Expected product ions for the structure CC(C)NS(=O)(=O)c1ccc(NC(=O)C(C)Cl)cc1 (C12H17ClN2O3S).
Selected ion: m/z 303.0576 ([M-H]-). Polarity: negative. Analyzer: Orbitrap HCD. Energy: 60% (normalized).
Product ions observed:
# +++, >30%
122.0241, 145.0525, 146.0603, 161.0474
# ++, 5-30%
92.0499, 94.0292, 267.0799
# +, <5%
213.0694
